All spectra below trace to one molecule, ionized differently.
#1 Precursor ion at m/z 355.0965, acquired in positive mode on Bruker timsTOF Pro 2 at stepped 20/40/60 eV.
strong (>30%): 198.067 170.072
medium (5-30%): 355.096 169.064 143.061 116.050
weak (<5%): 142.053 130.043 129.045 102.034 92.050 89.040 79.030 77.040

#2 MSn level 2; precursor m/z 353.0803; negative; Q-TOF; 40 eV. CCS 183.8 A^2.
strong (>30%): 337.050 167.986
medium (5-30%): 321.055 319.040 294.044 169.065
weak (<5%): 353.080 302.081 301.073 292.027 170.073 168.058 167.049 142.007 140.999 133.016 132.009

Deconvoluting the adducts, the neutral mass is 354.0892 from 355.0965 as [M+H]+; 354.0876 from 353.0803 as [M-H]-.
What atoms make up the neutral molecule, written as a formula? C18H15ClN4O2
Main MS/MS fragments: from the [M-H]- precursor, 337.050 C17H10ClN4O2-, 321.055 C17H10ClN4O-, 319.040 C17H8ClN4O-, 302.081 C17H10N4O2-, 167.986 C7H3ClNO2-
SMILES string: COc1cc(Cl)ccc1NC(=O)c1cccc(Nc2cnccn2)c1
